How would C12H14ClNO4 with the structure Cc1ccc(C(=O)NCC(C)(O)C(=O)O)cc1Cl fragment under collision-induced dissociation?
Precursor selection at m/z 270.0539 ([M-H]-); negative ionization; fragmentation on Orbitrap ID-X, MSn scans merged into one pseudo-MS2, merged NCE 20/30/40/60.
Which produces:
41.9983 26 CNO-
44.9978 3 CHO2-
70.0297 20 C3H4NO-
98.0247 43 C4H4NO2-
125.0164 2 C7H6Cl-
168.0218 17 C8H7ClNO-
169.0059 3
208.0530 2 C11H11ClNO-
210.0325 2 C10H9ClNO2-
224.0481 59 C11H11ClNO2-
252.0431 6 C12H11ClNO3-
270.0533 100 C12H13ClNO4-
